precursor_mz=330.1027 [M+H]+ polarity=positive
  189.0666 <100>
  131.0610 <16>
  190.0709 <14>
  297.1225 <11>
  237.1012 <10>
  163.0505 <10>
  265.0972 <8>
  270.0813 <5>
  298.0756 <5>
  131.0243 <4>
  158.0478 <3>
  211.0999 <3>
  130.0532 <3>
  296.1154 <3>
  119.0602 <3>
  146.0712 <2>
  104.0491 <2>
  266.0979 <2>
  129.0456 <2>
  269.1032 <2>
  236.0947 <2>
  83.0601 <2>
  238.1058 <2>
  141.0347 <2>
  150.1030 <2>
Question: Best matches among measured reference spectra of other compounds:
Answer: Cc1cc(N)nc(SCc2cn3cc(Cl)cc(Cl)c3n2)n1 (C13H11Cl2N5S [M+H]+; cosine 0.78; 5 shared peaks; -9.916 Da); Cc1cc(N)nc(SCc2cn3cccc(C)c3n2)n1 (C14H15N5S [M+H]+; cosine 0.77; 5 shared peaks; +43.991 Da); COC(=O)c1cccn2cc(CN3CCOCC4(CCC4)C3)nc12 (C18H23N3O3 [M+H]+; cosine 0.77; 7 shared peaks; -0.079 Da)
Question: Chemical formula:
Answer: C15H15N5O2S
Question: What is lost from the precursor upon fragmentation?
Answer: CH4O (methanol) to 298.0756
Question: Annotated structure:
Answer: COC(=O)c1cccn2cc(CSc3nc(C)cc(N)n3)nc12
Question: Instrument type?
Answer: Bruker timsTOF Pro 2
Question: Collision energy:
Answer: 40 eV
Question: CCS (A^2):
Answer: 172.1
